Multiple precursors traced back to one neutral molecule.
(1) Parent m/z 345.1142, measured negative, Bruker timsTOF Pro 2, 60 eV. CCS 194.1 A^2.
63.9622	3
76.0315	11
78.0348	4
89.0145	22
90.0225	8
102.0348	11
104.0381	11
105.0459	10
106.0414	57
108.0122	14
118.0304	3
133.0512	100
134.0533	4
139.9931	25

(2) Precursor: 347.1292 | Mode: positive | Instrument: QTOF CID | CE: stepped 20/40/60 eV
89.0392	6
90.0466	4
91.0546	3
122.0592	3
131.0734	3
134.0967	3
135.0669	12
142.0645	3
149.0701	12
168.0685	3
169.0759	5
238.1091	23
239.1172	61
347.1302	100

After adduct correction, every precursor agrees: 346.1215 from 345.1142 as [M-H]-, 346.1219 from 347.1292 as [M+H]+.
1. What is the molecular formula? C15H18N6O2S
2. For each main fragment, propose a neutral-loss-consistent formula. from the [M+H]+ precursor, 238.1091 C13H12N5+; 135.0669 C6H7N4+; 91.0546 C7H7+; 90.0466 C7H6+; 89.0392 C7H5+
3. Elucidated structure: Cc1nc2ccc(NCc3ccc(S(=O)(=O)N(C)C)cc3)nn2n1
